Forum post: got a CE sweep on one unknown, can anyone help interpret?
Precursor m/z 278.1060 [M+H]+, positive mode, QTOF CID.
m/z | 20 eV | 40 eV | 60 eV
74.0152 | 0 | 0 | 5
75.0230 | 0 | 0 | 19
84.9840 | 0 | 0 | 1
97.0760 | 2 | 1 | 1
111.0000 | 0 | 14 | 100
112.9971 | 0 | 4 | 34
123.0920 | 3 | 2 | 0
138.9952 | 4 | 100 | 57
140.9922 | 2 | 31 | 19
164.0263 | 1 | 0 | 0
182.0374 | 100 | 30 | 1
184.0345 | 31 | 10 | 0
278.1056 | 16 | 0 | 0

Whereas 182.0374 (C9H9ClNO+) is the most intense fragment under gentle conditions, 111.0000 (C6H4Cl+) prevails under harsh ones.
fragments: 182.0374 C9H9ClNO+, 138.9952 C7H4ClO+, 111.0000 C6H4Cl+, 75.0230 C6H3+
formula: C14H16ClN3O
smiles: Cc1cc(C)n(CCNC(=O)c2ccccc2Cl)n1
